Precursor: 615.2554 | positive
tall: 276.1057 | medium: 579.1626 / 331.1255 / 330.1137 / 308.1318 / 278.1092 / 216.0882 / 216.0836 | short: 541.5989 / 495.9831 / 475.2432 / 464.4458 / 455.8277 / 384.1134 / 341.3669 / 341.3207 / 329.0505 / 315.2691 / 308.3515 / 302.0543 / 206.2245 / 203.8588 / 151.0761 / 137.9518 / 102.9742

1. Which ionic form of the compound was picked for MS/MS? [2M+H]+
2. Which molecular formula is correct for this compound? C16H21NO3S
3. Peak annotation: 308.1318 C16H22NO3S+; 276.1057 C15H18NO2S+; 216.0836 C13H14NS+
4. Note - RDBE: 7
5. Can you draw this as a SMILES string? C(C(=O)N(CC)CC(OC)OC)c1csc2ccccc12
6. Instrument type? Bruker timsTOF Pro 2
7. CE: stepped 20/40/60 eV
8. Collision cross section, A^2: 229.0
